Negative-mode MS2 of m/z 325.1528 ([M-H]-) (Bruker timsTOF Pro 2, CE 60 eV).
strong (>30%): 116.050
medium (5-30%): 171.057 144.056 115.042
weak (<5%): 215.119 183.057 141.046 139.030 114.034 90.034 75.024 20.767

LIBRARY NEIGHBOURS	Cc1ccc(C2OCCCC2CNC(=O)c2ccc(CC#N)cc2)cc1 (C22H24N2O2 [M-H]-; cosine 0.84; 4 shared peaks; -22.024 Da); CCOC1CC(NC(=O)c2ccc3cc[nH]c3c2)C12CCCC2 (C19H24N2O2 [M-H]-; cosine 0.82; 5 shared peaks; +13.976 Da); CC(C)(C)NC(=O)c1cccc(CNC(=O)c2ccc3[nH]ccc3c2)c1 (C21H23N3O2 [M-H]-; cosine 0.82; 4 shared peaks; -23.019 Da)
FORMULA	C15H18N8O
FRAGMENTS	144.056 C8H6N3-
SMILES	n1nn[nH]c1CN(CC(C)C)C(=O)c1ccc(-n2ccnn2)cc1
